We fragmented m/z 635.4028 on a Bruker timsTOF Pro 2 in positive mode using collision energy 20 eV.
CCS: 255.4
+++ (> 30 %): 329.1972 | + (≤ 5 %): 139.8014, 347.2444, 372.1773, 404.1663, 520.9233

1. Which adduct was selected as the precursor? [2M+Na]+
2. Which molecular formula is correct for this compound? C16H26N4O2
